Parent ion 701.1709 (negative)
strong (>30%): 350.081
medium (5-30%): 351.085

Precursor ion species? [2M-H]-. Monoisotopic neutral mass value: 351.0889. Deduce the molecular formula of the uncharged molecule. C15H17N3O5S. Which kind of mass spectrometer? Bruker timsTOF Pro 2. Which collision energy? 20 eV. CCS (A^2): 244.2.
